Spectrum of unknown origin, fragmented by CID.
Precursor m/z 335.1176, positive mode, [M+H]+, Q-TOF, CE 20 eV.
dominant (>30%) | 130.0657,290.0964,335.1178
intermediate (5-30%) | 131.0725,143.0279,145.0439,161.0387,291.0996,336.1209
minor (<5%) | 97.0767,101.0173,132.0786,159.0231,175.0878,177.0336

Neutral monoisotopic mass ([M+H]+): 335.1176 - 1.0073 = 334.1103 Da
Candidates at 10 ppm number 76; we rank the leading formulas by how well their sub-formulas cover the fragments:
C15H18N4O3S +1.1 ppm, 90%
C12H19FN4O4S -2.3 ppm, 90%
C13H23N2O4PS -3.9 ppm, 90%
C10H19ClN8OS +3.6 ppm, 89%
C9H19N8O2PS +4.2 ppm, 89%
Both C15H18N4O3S and C12H19FN4O4S annotate the same product ions, yet the formula is C15H18N4O3S (+1.1 ppm, RDBE 9).
The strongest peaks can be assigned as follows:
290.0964 C14H16N3O2S+, loss of formamide (or NH3 + CO) (CH3NO)
143.0279 C5H7N2OS+, loss of C10H12N2O2
130.0657 C9H8N+, loss of C6H11N3O3S
97.0767 C5H9N2+, loss of C10H10N2O3S
Proposed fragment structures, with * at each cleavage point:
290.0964 *C1Cc2ccccc2CN1S(=O)(=O)c1cn(C)c(C)n1
130.0657 *C1Cc2ccccc2CN1*
97.0767 *c1cn(C)c(C)n1
Correct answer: Cc1nc(S(=O)(=O)N2Cc3ccccc3CC2C(N)=O)cn1C with formula C15H18N4O3S
